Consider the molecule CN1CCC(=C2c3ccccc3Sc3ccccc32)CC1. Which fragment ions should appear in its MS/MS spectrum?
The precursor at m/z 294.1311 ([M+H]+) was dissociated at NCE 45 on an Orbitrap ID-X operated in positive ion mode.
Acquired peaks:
{"mz": [197.0421, 96.0805, 97.0883, 82.0648, 44.0493, 70.0649, 58.0649, 223.0582, 210.0502, 294.1322, 251.0895, 94.0649, 68.0492, 42.0337],
 "ab": [999, 914, 695, 538, 233, 99, 61, 44, 37, 32, 27, 26, 26, 22]}
